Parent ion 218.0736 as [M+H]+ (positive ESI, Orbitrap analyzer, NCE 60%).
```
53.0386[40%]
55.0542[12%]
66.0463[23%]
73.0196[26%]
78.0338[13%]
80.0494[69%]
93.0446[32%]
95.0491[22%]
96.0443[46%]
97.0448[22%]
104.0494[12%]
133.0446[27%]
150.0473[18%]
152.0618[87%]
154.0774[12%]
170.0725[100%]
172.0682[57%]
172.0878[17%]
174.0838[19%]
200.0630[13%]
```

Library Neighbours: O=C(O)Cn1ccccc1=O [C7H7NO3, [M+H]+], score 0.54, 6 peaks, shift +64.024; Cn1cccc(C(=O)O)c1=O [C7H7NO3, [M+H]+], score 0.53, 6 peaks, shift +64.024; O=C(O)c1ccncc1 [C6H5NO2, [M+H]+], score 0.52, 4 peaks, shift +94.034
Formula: C8H9F2N3O2
Neutral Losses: CH2O2 (formic acid (or H2O + CO)) to 172.0682
Groups: carboxylic acid
Smiles: OC(=O)C1CCc2nnc(C(F)F)n2C1
Name: 3-(difluoromethyl)-5H,6H,7H,8H-[1,2,4]triazolo[4,3-a]pyridine-6-carboxylic acid
